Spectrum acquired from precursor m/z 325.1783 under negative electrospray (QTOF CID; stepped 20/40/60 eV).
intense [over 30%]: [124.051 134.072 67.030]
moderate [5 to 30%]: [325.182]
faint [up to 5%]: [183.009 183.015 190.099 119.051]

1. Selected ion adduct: [M-H]-
2. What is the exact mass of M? 326.1855
3. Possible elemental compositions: C17H22N6O (+0.2 ppm), C14H28F2N2O2S (+5.0 ppm), C21H26O3 (-8.0 ppm), C12H28FN4O3P (-8.4 ppm); 31 CHNOPSFCl formulas within 10 ppm
4. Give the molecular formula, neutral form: C17H22N6O
5. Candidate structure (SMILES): CNC(=O)c1ccn(C2CCCN(c3ccnc(C4CC4)n3)C2)n1
